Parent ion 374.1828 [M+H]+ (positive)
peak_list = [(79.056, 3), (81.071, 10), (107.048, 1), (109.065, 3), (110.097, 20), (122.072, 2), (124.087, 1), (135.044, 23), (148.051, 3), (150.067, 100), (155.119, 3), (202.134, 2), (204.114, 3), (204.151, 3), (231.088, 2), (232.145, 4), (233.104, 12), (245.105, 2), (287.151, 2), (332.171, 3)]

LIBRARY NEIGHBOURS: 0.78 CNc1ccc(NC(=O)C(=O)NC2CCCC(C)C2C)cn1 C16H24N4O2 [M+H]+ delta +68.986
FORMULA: C18H23N5O4
PRECURSOR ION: C18H24N5O4+
FRAGMENTS: 233.104 C11H13N4O2+, 150.067 C7H8N3O+, 135.044 C8H7O2+, 110.097 C7H12N+, 81.071 C6H9+
GROUPS: amide; imide; urea; pyridine; piperazine
SMILES: CC(=O)N(C)c1ccc(NC(=O)N2CC(=O)NC(=O)C23CCCCC3)cn1
NAME: N-[6-(N-methylacetamido)pyridin-3-yl]-3,5-dioxo-1,4-diazaspiro[5.5]undecane-1-carboxamide
INSTRUMENT: Bruker timsTOF Pro 2
COLLISION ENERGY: 60 eV
CCS: 192.8
